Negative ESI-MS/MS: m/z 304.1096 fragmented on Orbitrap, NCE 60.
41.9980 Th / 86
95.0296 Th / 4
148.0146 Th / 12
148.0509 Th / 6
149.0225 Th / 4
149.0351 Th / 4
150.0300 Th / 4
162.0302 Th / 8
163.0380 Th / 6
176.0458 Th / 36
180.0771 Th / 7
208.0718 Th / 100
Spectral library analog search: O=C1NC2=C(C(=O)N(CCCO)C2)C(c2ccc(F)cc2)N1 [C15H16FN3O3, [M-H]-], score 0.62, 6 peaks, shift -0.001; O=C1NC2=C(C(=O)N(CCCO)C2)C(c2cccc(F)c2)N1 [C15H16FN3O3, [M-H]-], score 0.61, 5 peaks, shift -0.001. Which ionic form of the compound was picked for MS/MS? [M-H]-. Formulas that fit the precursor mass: C18H15N3O2 (+1.5 ppm), C15H16FN3O3 (-2.3 ppm), C10H19N5O4S (+3.6 ppm); 21 CHNOPSFCl formulas within 5 ppm. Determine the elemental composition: C15H16FN3O3. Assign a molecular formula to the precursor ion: C15H15FN3O3-. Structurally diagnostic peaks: 41.9980 = cyanate. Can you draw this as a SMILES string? COCCN1CC2=C(C1=O)C(c1ccccc1F)NC(=O)N2.
